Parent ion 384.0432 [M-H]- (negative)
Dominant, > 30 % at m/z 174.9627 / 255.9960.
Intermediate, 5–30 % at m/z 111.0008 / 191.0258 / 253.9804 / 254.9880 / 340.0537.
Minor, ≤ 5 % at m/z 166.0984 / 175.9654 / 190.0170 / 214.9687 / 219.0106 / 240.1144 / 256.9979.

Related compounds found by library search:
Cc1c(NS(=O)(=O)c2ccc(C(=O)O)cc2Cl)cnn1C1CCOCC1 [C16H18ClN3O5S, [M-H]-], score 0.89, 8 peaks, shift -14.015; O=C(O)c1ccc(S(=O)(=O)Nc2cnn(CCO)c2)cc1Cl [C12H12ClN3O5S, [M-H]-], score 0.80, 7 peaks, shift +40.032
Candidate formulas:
C15H16ClN3O5S (+1.4 ppm), C14H18Cl2FNO6 (+2.5 ppm), C19H13FNO5P (-2.8 ppm), C15H19Cl2F2NO2S (+6.0 ppm); 181 CHNOPSFCl formulas within 10 ppm
Which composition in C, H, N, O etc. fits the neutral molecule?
C15H16ClN3O5S
Peak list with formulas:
340.0537 C14H15ClN3O3S-, 255.9960 C9H7ClN3O2S-, 174.9627 C6H4ClO2S-
What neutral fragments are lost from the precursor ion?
CO2 (carbon dioxide) to 340.0537
Double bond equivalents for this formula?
9
Identify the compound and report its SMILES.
O=C(O)c1ccc(S(=O)(=O)Nc2ccn(C3CCOCC3)n2)c(Cl)c1
What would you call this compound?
3-chloro-4-{[1-(oxan-4-yl)-1H-pyrazol-3-yl]sulfamoyl}benzoic acid
Which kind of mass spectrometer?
Bruker timsTOF Pro 2
CE:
40 eV
Collision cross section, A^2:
177.7
